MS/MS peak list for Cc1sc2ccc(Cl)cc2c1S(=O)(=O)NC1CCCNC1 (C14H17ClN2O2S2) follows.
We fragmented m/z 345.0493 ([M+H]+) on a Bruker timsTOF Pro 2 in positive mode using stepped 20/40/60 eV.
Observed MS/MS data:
345.0508;100.0 C14H18ClN2O2S2+ / 196.9832;4.6 / 180.9880;7.8 C9H6ClS+ / 163.0541;11.9 / 84.0813;76.1 C5H10N+
CCS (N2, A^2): 177.3
